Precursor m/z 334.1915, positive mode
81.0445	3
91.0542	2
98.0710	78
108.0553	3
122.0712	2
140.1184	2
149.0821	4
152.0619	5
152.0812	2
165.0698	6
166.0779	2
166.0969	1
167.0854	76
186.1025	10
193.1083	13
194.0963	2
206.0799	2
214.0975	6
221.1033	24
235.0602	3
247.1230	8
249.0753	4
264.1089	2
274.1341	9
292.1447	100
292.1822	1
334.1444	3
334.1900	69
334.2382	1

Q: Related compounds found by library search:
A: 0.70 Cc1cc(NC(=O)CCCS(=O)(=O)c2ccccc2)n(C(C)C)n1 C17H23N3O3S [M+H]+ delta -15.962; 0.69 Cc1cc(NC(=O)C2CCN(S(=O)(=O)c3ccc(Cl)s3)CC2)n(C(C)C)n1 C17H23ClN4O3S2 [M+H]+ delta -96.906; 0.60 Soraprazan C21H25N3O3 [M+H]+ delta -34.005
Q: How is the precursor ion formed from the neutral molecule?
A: [M+H]+
Q: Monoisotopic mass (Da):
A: 333.1841
Q: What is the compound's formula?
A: C21H23N3O
Q: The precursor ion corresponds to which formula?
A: C21H24N3O+
Q: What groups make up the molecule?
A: amide, benzene ring, pyrazole
Q: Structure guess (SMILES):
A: Cc1cc(NC(=O)C(c2ccccc2)c2ccccc2)n(C(C)C)n1
Q: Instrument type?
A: Orbitrap ID-X
Q: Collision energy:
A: stepped or merged NCE 20/30/45/60
